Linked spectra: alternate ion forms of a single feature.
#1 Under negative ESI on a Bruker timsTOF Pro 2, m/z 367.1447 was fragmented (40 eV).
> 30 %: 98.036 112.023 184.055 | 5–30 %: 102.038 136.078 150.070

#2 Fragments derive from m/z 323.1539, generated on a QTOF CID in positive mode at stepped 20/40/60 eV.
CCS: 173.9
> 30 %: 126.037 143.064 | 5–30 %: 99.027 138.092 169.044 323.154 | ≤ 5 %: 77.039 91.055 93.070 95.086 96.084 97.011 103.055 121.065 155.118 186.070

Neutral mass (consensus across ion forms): 322.1465 from 367.1447 as [M+HCOO]-; 322.1466 from 323.1539 as [M+H]+
Empirical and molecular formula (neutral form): C15H22N4O2S. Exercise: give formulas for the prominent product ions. from the [M+H]+ precursor, 169.044 C7H9N2OS+; 143.064 C6H11N2S+; 138.092 C8H12NO+; 126.037 C6H8NS+; 121.065 C8H9O+. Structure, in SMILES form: CCc1cnc(CNC(=O)NC23CCCCC2NC(=O)C3)s1.
